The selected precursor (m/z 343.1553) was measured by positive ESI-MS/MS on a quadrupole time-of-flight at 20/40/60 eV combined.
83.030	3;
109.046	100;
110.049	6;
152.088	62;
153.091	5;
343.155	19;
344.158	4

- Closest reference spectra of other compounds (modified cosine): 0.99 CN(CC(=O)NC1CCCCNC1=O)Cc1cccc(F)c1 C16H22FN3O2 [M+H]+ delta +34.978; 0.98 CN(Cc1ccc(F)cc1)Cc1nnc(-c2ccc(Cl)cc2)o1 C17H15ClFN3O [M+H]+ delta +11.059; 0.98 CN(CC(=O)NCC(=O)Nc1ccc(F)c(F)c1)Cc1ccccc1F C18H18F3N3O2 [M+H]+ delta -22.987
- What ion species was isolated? [M+H]+
- What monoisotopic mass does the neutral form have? 342.1468
- Candidate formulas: C10H23FN6O4S (-1.5 ppm), C16H18F4N4 (+3.7 ppm), C13H22F4N4S (-6.2 ppm), C13H27FN2O3S2 (+9.7 ppm); 55 CHNOPSFCl formulas within 10 ppm
- Formula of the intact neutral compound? C16H18F4N4
- Deduced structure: CN(Cc1ccccc1F)Cc1nnc2n1CCCC2C(F)(F)F
